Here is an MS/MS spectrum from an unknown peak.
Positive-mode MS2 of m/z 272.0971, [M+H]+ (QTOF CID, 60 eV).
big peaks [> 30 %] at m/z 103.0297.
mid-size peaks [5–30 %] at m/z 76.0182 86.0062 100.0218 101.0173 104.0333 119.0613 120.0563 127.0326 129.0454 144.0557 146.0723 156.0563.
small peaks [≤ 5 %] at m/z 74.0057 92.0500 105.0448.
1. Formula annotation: C13H13N5S
2. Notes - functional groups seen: aniline nitrogen; nitrile; pyridine; piperazine; thiazole
3. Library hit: 6-[4-(1,3-thiazol-2-yl)piperazin-1-yl]pyridine-3-carbonitrile
4. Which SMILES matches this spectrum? N#Cc1ccc(N2CCN(c3nccs3)CC2)nc1
